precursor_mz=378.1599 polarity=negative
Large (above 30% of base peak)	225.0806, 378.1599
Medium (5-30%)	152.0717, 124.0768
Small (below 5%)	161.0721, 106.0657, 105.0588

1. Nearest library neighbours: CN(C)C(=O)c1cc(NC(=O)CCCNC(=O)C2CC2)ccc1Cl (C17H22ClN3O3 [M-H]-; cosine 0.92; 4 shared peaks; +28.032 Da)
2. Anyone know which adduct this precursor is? [M-H]-
3. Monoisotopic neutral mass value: 379.1663
4. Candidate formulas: C14H23F2N5O5 (+1.2 ppm), C19H26ClN3O3 (+2.4 ppm), C17H28ClF2N3S (+3.0 ppm), C10H25F3N7O3P (-9.7 ppm); 78 CHNOPSFCl formulas within 10 ppm
5. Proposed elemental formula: C19H26ClN3O3
6. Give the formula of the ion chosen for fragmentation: C19H25ClN3O3-
7. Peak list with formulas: 225.0806 C11H14ClN2O-; 152.0717 C8H10NO2-; 124.0768 C7H10NO-
8. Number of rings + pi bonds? 8
9. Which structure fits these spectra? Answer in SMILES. O=C(CCCNC(=O)C1CC1)Nc1ccc(Cl)c(CN2CCOCC2)c1
10. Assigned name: N-{4-chloro-3-[(morpholin-4-yl)methyl]phenyl}-4-(cyclopropylformamido)butanamide
11. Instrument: Bruker timsTOF Pro 2
12. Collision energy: 20/40/60 eV combined
13. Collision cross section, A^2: 208.0
